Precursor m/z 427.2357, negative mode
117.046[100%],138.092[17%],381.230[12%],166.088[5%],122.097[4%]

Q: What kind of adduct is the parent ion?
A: [M+HCOO]-
Q: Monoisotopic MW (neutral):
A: 382.2369
Q: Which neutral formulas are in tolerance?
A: C17H33F3N4S (-0.8 ppm), C22H30N4O2 (+1.6 ppm), C16H35ClN4O4 (+7.4 ppm), C18H26N10 (+8.6 ppm); 42 CHNOPSFCl formulas within 10 ppm
Q: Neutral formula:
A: C22H30N4O2
Q: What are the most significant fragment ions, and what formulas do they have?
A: 381.230 C22H29N4O2-, 166.088 C9H12NO2-, 138.092 C8H12NO-, 122.097 C8H12N-, 117.046 C7H5N2-
Q: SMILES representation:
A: CC(=O)NC1(C(=O)N2CCCC(Cn3cnc4ccccc43)C2)CCCCC1
Q: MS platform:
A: Bruker timsTOF Pro 2
Q: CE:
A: 40 eV
Q: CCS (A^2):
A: 215.6
